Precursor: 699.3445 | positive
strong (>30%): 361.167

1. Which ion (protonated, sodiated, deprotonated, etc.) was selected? [2M+Na]+
2. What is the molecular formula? C16H26N4O2S
3. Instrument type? Bruker timsTOF Pro 2
4. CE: 20 eV
5. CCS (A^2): 263.9
